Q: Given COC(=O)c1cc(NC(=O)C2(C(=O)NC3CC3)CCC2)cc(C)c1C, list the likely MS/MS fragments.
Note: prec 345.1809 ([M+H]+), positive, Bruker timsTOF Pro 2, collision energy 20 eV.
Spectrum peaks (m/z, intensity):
(138.056, 1000), (166.087, 180), (228.066, 521), (256.097, 142), (288.124, 346), (313.155, 429), (327.171, 180), (345.181, 122)
